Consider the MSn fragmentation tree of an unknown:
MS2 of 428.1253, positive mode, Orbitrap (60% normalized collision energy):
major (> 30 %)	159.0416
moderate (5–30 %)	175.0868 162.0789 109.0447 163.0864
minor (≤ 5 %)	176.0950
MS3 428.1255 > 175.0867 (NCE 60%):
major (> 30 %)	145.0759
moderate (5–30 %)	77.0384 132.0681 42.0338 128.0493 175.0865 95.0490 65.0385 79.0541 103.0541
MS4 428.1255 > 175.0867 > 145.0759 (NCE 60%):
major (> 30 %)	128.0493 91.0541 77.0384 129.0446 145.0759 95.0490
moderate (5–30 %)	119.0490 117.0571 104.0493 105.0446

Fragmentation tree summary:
C19H21F3N3O3S+ -(C9H10F3NO2S)-> C10H11N2O+ -(CH2O)-> C9H9N2+
1. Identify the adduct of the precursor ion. [M+H]+
2. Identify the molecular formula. C19H20F3N3O3S
3. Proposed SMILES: Cc1nn(CCNS(=O)(=O)Cc2ccc(C(F)(F)F)cc2)c(C)c1-c1ccco1
